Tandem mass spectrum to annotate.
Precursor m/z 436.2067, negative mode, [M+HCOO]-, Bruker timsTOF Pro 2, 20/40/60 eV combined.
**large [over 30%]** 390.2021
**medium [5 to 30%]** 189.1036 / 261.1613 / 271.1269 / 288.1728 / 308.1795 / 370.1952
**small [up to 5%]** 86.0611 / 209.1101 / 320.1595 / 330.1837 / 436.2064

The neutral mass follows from [M+HCOO]- as 436.2067 - 44.9982 = 391.2085 Da.
Elemental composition C18H28F3N3O3 (+0.6 ppm, RDBE 5), picked from 61 formulas within 10 ppm.
So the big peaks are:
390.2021 C18H27F3N3O3-, loss of formic acid from the adduct (CH2O2)
370.1952 C18H26F2N3O3-, loss of CH3FO2
271.1269 C13H17F2N2O2-, loss of C6H12FNO3
261.1613 C15H21N2O2-, loss of C4H8F3NO3
189.1036 C11H13N2O-, loss of C8H16F3NO4
86.0611 C4H8NO-, loss of C15H21F3N2O4
Candidate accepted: CCCC(=O)N1CCCC(C(=O)N2CC(NC(C)=O)CCC2C(F)(F)F)C1, C18H28F3N3O3.
